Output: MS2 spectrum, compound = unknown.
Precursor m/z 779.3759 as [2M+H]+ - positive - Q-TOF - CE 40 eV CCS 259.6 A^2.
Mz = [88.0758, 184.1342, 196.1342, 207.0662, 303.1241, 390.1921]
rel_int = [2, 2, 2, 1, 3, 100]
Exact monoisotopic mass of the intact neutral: 389.1838. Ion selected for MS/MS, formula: C42H55N2O12+. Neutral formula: C21H27NO6. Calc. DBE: 9. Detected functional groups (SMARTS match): lactone; amide; phenol; alcohol; methoxy; benzene ring. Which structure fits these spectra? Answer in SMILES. COc1c(C)c2c(c(O)c1CC=C(C)CCC(=O)N1CC(C)(O)C1)C(=O)OC2.
